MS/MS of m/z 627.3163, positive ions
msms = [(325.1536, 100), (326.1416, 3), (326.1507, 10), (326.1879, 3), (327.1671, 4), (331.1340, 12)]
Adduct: [2M+Na]+
Neutral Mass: 302.1630
Formula: C17H22N2O3
Instrument: Bruker timsTOF Pro 2
Collision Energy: 40 eV
Ccs: 250.6
